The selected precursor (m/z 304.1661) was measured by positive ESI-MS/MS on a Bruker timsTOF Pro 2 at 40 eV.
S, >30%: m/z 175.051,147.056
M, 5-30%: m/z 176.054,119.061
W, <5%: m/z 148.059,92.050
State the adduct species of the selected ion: [M+H]+. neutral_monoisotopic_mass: 303.1583. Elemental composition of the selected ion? C16H22N3O3+. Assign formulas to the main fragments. 175.051 C9H7N2O2+, 147.056 C8H7N2O+, 119.061 C7H7N2+. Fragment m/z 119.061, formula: C7H7N2+. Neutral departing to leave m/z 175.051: C7H15NO. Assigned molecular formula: C16H21N3O3. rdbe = 8. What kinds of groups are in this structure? amide, benzene ring, imidazole. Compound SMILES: C1(CN(CC)C(=O)c2ccc3c(c2)[nH]c(=O)n3C)CCCO1.
